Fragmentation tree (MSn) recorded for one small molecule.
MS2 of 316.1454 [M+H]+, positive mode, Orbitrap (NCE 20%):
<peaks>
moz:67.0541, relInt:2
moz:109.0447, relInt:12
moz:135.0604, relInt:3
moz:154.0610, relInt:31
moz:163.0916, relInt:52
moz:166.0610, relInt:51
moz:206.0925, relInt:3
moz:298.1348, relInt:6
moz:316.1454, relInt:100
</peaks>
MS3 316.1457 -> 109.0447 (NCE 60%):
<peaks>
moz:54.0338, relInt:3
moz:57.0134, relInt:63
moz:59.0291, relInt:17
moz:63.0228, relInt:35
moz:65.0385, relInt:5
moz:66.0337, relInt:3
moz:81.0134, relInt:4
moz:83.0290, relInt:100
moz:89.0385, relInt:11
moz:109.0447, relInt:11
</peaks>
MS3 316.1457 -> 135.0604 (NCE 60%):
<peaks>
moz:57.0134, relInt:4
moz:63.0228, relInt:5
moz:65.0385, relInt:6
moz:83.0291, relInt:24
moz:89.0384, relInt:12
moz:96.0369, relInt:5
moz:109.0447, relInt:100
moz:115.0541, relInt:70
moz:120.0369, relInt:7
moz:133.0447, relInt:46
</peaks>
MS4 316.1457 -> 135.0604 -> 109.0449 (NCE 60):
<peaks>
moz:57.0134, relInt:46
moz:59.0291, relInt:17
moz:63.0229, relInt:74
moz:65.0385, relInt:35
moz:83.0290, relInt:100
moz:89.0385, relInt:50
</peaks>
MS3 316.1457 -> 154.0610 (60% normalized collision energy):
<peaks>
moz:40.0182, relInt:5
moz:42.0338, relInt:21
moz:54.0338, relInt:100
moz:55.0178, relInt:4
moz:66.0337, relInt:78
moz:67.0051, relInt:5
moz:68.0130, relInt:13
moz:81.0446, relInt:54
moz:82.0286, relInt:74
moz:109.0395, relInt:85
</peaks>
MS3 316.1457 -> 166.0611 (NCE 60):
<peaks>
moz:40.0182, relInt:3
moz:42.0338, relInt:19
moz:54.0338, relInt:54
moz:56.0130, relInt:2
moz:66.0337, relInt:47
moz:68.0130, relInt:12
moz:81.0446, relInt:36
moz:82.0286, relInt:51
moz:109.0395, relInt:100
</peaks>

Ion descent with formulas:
C17H19FN3O2+ -(C10H13N3O2)-> C7H6F+
C17H19FN3O2+ -(C8H11N3O2)-> C9H8F+ -(C2H2)-> C7H6F+
C17H19FN3O2+ -(C11H11F)-> C6H8N3O2+
C17H19FN3O2+ -(C10H11F)-> C7H8N3O2+
1. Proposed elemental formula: C17H18FN3O2
2. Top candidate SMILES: COc1nccc(C(=O)N2CCCC2Cc2cccc(F)c2)n1
